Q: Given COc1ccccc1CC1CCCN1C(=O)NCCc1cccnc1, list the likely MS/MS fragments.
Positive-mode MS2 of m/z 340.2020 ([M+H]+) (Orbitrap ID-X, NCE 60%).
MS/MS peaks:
strong (>30%): 91.0538 106.0647 121.0644 149.0705
medium (5-30%): 93.0569 93.0695 109.0644 147.0801
